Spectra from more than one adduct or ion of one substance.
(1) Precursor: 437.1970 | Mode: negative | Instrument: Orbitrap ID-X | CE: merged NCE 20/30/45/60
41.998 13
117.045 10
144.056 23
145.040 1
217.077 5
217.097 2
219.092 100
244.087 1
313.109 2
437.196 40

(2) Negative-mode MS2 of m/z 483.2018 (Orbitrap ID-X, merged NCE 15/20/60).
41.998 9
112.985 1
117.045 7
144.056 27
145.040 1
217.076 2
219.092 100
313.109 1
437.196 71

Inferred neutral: 438.2043 from 437.1970 as [M-H]-, 438.2036 from 483.2018 as [M+HCOO]-
Formula	C27H26N4O2
Fragments	from the [M+HCOO]- precursor, 437.196 C27H25N4O2-; 219.092 C15H11N2-; 144.056 C8H6N3-; 117.045 C7H5N2-; 41.998 CNO-
Smiles	c1(C(Cc2ccccc2)NC(=O)c2cn(CCOC)c3ccccc23)nc2ccccc2[nH]1
